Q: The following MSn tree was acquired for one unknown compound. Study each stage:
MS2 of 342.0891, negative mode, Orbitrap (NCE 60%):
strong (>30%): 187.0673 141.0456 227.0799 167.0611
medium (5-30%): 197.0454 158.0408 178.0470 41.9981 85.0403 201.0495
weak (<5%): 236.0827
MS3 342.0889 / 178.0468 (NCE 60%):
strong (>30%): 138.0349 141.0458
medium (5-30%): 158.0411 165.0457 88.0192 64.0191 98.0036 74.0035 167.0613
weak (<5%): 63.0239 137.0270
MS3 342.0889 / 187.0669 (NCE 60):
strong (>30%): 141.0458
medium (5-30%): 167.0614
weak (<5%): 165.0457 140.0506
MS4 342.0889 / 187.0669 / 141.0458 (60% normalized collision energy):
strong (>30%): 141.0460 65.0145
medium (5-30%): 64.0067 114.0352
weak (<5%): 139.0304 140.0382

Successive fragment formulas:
C15H15F3N3OS-, minus C5H9FN2OS gives C10H6F2N-
C15H15F3N3OS-, minus C4H7F2NOS gives C11H8FN2-, minus C2H3F gives C9H5N2-
Adduct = [M-H]-
Formula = C15H16F3N3OS
Smiles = c1(CCNC(=O)C2CSCN2)c(C(F)(F)F)[nH]c2ccccc12
